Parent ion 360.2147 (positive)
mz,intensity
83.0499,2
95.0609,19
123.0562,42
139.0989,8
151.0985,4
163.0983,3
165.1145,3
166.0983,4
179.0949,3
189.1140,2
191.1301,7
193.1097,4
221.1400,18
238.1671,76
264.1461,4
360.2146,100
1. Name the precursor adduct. [M+H]+
2. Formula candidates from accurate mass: C19H28F3NO2 (+0.6 ppm), C17H25N7O2 (+1.3 ppm), C22H30FNS (-2.4 ppm), C16H29N3O6 (+5.0 ppm), C10H30N7O5P (+7.9 ppm); 36 CHNOPSFCl formulas within 10 ppm
3. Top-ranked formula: C17H25N7O2
4. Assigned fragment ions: 238.1671 C11H20N5O+, 221.1400 C11H17N4O+, 193.1097 C9H13N4O+, 191.1301 C10H15N4+, 166.0983 C8H12N3O+, 139.0989 C6H11N4+, 123.0562 C6H7N2O+, 95.0609 C5H7N2+
5. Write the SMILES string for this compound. Cc1nccn1CC(=O)NC1CCOCC1Nc1cc(N(C)C)ncn1
6. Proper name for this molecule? N-[(3S,4S)-3-{[6-(dimethylamino)pyrimidin-4-yl]amino}oxan-4-yl]-2-(2-methyl-1H-imidazol-1-yl)acetamide
7. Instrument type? Bruker timsTOF Pro 2
8. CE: stepped 20/40/60 eV
9. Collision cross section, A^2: 191.9
